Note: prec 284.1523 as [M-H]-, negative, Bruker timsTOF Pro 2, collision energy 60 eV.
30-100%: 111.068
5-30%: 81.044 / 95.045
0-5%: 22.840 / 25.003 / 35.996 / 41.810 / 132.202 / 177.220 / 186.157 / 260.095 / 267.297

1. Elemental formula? C15H19N5O
2. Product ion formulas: 111.068 C4H7N4-, 81.044 C4H5N2-
3. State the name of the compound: 1-[(3-methyl-1H-1,2,4-triazol-5-yl)methyl]-3-{[(1S,2S)-2-phenylcyclopropyl]methyl}urea
4. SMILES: Cc1n[nH]c(CNC(=O)NCC2CC2c2ccccc2)n1
